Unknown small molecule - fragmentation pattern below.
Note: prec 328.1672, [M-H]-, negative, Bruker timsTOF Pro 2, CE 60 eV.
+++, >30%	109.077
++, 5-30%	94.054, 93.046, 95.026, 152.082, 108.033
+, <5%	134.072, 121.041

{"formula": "C18H23N3O3", "smiles": "CCn1cc(C(=O)NCCc2ccc(C(=O)O)cc2)c(C(C)C)n1", "name": "4-(2-{[1-ethyl-3-(propan-2-yl)-1H-pyrazol-4-yl]formamido}ethyl)benzoic acid"}
